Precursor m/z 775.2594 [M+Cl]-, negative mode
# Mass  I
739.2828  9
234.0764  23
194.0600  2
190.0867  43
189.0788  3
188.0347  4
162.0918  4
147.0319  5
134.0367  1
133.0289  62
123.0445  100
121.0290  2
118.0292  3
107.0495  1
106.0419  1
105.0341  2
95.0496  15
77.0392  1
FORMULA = C37H48N4O8S2
PRECURSOR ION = C37H48ClN4O8S2-
GROUPS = carboxylic acid; amide; phenol; aniline nitrogen; sulfonamide; thioether; benzene ring
SMILES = O=S1(=O)NC(CCCC)(CCCC)CN(c2ccccc2)c2cc(SC)c(OCC(=O)NC(C(=O)NC(CC)C(=O)O)c3ccc(O)cc3)cc21
NAME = Odevixibat
INSTRUMENT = Orbitrap ID-X, MSn scans merged into one pseudo-MS2
COLLISION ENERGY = NCE 15/20/40/60 merged
